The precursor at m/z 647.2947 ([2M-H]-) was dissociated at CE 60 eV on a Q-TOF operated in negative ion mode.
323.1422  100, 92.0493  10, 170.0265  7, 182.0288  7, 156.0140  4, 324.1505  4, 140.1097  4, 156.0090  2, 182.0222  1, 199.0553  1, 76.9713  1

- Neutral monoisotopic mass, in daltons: 324.1508
- Which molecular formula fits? C16H24N2O3S
- Fragment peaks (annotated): 323.1422 C16H23N2O3S-; 170.0265 C7H8NO2S-; 92.0493 C6H6N-
- Deduced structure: CC1CCCC(C(=O)NCCS(=O)(=O)Nc2ccccc2)C1
- Known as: 3-methyl-N-[2-(phenylsulfamoyl)ethyl]cyclohexane-1-carboxamide
